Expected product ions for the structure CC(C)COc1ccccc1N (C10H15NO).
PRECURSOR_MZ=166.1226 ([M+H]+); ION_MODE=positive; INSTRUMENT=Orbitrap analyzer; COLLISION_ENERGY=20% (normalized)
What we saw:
57.070 : 521 C4H9+
110.060 : 999 C6H8NO+
166.123 : 69 C10H16NO+
